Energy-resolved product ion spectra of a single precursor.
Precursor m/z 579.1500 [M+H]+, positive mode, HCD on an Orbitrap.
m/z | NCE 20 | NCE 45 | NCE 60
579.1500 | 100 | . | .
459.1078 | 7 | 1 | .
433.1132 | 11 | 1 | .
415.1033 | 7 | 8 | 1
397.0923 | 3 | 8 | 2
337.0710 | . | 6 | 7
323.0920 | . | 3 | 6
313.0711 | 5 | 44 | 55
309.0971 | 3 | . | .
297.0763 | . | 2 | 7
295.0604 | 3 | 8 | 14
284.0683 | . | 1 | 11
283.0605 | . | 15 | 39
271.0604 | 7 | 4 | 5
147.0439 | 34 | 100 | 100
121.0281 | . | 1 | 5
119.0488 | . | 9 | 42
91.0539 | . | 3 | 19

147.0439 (C9H7O2+) becomes the base peak at high energy, while 579.1500 (C30H27O12+) holds that role at low energy.
Peak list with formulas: 433.1132 C21H21O10+; 313.0711 C17H13O6+; 295.0604 C17H11O5+; 284.0683 C16H12O5+; 283.0605 C16H11O5+; 147.0439 C9H7O2+; 119.0488 C8H7O+; 91.0539 C7H7+
Chemical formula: C30H26O12
Inferred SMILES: O=C(C=Cc1ccc(O)cc1)OC1C(c2c(O)cc(O)c3c(=O)cc(-c4ccc(O)cc4)oc23)OC(CO)C(O)C1O
Annotated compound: Vitexin 2''-O-p-coumarate
Family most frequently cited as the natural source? Fabaceae
